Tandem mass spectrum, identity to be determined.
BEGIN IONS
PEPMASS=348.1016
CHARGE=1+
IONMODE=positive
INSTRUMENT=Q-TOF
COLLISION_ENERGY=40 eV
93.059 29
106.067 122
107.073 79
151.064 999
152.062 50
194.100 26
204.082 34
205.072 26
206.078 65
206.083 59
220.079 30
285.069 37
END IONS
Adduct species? [M+NH4]+. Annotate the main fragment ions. 285.069 C15H13N2O2S+, 220.079 C12H14NOS+, 151.064 C8H9NO2+, 107.073 C7H9N+, 106.067 C7H8N+. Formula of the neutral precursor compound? C16H14N2O4S. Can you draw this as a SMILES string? Cc1ccc(C#N)cc1S(=O)(=O)Nc1cccc(CC(=O)O)c1. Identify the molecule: 2-[3-(5-cyano-2-methylbenzenesulfonamido)phenyl]acetic acid.
